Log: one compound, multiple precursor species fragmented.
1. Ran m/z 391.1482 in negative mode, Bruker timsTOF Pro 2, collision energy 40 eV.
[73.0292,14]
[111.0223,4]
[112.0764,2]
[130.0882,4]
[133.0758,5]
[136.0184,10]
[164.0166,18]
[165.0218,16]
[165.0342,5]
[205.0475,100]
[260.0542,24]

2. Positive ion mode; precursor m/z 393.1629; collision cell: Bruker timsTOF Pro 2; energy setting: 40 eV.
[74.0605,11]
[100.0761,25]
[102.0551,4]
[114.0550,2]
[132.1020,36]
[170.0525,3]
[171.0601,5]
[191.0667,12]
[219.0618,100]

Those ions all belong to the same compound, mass 392.1555 from 391.1482 as [M-H]-, 392.1556 from 393.1629 as [M+H]+.
Question: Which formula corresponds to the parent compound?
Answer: C20H22F2N2O4
Question: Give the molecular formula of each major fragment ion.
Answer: from the [M-H]- precursor, 260.0542 C14H8F2NO2-; 205.0475 C12H7F2O-; 165.0342 C12H5O-; 130.0882 C6H12NO2-; 73.0292 C3H5O2-
Question: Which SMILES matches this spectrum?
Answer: N(Cc1ccc(Oc2ccccc2F)c(F)c1)C(=O)N1CCOC(COC)C1
